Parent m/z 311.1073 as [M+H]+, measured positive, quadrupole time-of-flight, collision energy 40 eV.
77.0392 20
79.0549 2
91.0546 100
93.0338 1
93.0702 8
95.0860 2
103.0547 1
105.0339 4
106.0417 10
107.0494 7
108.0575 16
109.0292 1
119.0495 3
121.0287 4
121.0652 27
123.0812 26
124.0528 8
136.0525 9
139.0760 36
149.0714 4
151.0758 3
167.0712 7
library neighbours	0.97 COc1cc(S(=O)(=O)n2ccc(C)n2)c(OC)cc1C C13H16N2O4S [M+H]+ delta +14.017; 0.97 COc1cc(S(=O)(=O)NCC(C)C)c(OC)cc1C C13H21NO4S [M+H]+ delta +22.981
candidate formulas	C14H18N2O4S (+4.2 ppm), C11H16F2N2O6 (+7.7 ppm), C17H12F2N4 (-9.6 ppm), C15H19O5P (+9.7 ppm), C11H20ClFN4OS (-9.7 ppm); 57 CHNOPSFCl formulas within 10 ppm
formula	C14H18N2O4S
fragments	139.0760 C8H11O2+, 123.0812 C8H11O+, 121.0652 C8H9O+, 91.0546 C7H7+, 77.0392 C6H5+
diagnostic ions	77.0392 = phenyl
smiles	COc1cc(S(=O)(=O)n2nc(C)cc2C)c(OC)cc1C
